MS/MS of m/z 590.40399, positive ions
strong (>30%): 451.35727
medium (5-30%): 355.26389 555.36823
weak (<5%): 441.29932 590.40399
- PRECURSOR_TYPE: [M+NH4]+
- Exact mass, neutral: 572.3713
- What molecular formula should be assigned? C34H52O7
- Top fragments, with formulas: 555.36823 C34H51O6+, 451.35727 C31H47O2+, 441.29932 C28H41O4+, 355.26389 C24H35O2+
- What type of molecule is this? Lipids and lipid-like molecules > Prenol lipids > Triterpenoids
- What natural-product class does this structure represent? Terpenoids / Triterpenoids / Lanostane, Tirucallane and Euphane triterpenoids
- Assigned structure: C=C(CCC(C)C1CCC2(C)C3=C(CC(O)C12C)C1(C)CCC(OC(=O)CC(=O)O)C(C)(C)C1CC3)C(C)C(=O)O
- Which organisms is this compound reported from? Piptoporus betulinus
- Instrument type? Orbitrap ID-X
- Energy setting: NCE 15
